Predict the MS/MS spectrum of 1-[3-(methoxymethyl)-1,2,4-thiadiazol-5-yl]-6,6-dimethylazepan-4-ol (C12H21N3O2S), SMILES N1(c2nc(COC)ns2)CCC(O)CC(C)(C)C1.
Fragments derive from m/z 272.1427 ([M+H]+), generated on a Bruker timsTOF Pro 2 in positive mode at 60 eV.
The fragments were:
69.0453 (11), 71.9910 (100), 73.9941 (11), 77.0393 (10), 79.0552 (18, C6H7+), 80.0500 (19, C5H6N+), 81.0708 (23, C6H9+), 82.0658 (24, C5H8N+), 85.9939 (40, C2H2N2S+), 87.0020 (58, C2H3N2S+), 91.0553 (12), 94.0659 (18, C6H8N+), 95.0863 (11, C7H11+), 96.0809 (10, C6H10N+), 100.0100 (11, C3H4N2S+), 101.0182 (14, C3H5N2S+), 110.0971 (20, C7H12N+), 114.9968 (30, C3H3N2OS+), 124.1131 (11, C8H14N+), 149.1078 (11)
Ion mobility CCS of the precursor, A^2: 161.0
